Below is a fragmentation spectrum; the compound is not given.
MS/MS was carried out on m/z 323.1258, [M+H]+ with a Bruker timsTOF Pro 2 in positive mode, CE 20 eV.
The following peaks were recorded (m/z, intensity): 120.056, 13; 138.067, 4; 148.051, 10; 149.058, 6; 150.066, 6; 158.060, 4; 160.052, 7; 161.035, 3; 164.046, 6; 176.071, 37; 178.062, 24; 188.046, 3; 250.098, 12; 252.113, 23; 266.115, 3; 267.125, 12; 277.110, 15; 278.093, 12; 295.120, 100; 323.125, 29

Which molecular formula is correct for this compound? C16H14N6O2. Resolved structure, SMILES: Cc1cccc(-n2cc(C(=O)Nc3cnccc3C(N)=O)nn2)c1.
